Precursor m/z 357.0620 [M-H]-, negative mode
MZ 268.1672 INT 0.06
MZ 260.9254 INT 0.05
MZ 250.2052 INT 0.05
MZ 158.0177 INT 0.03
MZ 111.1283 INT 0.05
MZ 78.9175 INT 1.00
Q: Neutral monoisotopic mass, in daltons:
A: 358.0692
Q: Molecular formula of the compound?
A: C15H20BrFN2O2
Q: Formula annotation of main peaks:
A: 78.9175 Br-
Q: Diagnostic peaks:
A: 78.9175 = bromide
Q: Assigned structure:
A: O=C(NC(CO)CN1CCCCC1)c1cc(F)cc(Br)c1
Q: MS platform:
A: Bruker timsTOF Pro 2
Q: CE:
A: 40 eV
Q: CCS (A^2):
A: 188.7
